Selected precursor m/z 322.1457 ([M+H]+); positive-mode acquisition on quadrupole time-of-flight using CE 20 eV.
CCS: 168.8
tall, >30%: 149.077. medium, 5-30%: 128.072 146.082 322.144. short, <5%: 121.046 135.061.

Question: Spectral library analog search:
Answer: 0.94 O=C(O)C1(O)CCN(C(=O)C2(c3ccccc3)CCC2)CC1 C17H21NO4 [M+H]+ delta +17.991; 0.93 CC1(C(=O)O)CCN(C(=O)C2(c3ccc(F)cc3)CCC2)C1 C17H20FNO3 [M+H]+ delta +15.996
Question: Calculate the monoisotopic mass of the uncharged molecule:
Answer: 321.1376
Question: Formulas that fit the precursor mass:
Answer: C12H23F4NO2S (-0.4 ppm), C17H20FNO4 (+2.5 ppm), C15H20ClN5O (+8.7 ppm), C12H18F3N5O2 (-8.8 ppm); 34 CHNOPSFCl formulas within 10 ppm
Question: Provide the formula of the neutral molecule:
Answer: C17H20FNO4
Question: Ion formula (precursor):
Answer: C17H21FNO4+
Question: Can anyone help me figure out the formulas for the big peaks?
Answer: 149.077 C10H10F+, 146.082 C6H12NO3+, 128.072 C6H10NO2+, 121.046 C8H6F+
Question: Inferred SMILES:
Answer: O=C(O)CC1CN(C(=O)C2(c3ccc(F)cc3)CCC2)CCO1
